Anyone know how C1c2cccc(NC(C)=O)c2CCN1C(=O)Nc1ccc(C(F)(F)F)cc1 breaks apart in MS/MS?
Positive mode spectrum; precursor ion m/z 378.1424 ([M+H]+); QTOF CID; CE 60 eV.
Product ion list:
(103.0542,2.2) "C8H7+"
(105.0701,7.1) "C8H9+"
(115.0546,17.5) "C9H7+"
(117.0576,32.8) "C8H7N+"
(120.0811,12.5) "C8H10N+"
(130.0653,7.2) "C9H8N+"
(131.0727,6.3) "C9H9N+"
(132.0812,100.0) "C9H10N+"
(145.0264,3.1) "C7H4F3+"
(160.0374,2.3) "C7H5F3N+"
